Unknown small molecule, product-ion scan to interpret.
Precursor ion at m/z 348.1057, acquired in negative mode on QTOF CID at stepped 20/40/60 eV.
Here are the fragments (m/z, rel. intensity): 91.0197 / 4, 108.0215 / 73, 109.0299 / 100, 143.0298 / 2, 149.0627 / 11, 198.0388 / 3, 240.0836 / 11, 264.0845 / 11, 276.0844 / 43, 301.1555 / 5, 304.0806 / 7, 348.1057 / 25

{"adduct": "[M-H]-", "neutral_mass": "349.1126", "formula": "C18H17F2NO4", "groups": "amide; benzene ring", "smiles": "CC1Oc2ccccc2OC1C(=O)NCc1ccc(OC(F)F)cc1"}
